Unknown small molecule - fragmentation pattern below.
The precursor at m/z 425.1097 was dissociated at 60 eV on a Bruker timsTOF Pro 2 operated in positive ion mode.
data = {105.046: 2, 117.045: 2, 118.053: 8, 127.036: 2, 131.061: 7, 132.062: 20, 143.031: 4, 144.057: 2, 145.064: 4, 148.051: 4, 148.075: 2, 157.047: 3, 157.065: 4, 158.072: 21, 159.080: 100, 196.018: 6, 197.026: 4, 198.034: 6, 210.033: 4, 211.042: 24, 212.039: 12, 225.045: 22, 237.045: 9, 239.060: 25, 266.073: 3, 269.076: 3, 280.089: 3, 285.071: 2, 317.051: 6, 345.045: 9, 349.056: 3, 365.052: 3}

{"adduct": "[M+H]+", "formula": "C18H18F2N4O4S", "smiles": "COc1cc(F)cc(F)c1C1CN(c2nc3cc(S(N)(=O)=O)ccc3[nH]2)CCO1", "name": "2-[2-(2,4-difluoro-6-methoxyphenyl)morpholin-4-yl]-1H-1,3-benzodiazole-5-sulfonamide"}
